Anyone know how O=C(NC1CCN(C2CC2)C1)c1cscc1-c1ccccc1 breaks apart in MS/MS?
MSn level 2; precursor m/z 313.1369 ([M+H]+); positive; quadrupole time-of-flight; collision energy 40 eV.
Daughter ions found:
mz	Relative intensity %	Annotation
187.0221	100	C11H7OS+
159.0272	23	C10H7S+
115.0551	15
110.0973	12	C7H12N+
